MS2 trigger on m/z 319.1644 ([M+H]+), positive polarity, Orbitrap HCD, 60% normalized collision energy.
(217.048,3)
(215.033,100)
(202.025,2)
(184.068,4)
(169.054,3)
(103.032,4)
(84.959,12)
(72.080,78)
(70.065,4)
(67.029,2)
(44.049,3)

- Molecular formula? C18H23FN2S
- Which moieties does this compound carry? tertiary amine; benzene ring; aryl fluoride
- Inferred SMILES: CN(C)CCN(C)Cc1ccccc1Sc1ccccc1F
- Name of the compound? N~1~-{2-[(2-fluorophenyl)sulfanyl]benzyl}-N~1~,N~2~,N~2~-trimethyl-1,2-ethanediamine
